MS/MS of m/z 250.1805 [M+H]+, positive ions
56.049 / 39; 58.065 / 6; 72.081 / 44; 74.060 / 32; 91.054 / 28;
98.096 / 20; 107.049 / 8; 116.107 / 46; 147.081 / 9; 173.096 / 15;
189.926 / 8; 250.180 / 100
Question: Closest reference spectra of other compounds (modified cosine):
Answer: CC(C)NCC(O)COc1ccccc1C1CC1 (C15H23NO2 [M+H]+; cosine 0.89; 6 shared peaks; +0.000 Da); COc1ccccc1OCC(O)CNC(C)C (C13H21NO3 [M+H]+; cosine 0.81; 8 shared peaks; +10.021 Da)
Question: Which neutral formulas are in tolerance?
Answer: C8H23N7S (-1.4 ppm), C15H23NO2 (+1.4 ppm), C12H24FNO3 (-3.2 ppm), C10H24ClN5 (+4.8 ppm)
Question: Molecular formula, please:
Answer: C15H23NO2
Question: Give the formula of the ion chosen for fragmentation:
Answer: C15H24NO2+
Question: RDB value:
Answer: 5
Question: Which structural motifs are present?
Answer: alcohol, secondary amine, benzene ring
Question: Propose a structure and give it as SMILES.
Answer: C=CCc1ccccc1OCC(O)CNC(C)C
Question: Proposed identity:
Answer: Alprenolol
Question: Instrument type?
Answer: Orbitrap ID-X
Question: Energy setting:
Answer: NCE 20/30/60 merged
